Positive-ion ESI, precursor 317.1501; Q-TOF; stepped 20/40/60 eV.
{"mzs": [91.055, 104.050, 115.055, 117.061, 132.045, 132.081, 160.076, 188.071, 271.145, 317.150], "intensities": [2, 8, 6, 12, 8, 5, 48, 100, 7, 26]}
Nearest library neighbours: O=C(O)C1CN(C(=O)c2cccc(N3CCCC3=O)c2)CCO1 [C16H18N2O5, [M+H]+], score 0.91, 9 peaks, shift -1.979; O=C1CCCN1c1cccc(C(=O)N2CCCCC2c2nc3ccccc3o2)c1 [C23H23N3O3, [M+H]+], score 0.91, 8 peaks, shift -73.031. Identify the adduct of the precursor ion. [M+H]+. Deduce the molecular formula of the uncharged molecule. C17H20N2O4. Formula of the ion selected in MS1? C17H21N2O4+. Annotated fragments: 271.145 C16H19N2O2+; 188.071 C11H10NO2+; 160.076 C10H10NO+; 132.081 C9H10N+; 132.045 C8H6NO+; 115.055 C9H7+; 104.050 C7H6N+. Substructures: carboxylic acid, amide, lactam, benzene ring, pyrrolidine. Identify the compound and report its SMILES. CC1(C(=O)O)CCN(C(=O)c2cccc(N3CCCC3=O)c2)C1.
